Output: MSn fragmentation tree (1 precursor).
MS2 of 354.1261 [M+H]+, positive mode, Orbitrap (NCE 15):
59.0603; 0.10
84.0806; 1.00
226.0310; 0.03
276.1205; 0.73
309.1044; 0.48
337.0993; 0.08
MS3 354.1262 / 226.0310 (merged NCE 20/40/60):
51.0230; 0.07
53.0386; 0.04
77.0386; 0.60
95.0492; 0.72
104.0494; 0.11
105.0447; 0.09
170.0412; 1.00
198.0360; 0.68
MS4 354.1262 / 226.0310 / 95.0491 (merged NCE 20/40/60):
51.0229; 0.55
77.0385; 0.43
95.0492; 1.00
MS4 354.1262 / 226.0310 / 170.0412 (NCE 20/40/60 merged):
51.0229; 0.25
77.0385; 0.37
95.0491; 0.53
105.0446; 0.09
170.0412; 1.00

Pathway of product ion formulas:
C16H18F2N3O4+, minus C6H12N2O gives C10H6F2NO3+, minus C2O2 gives C8H6F2NO+
formula: C16H17F2N3O4
smiles: NC(=O)C1(NC(=O)CN2C(=O)C(F)(F)Oc3ccccc32)CCCC1
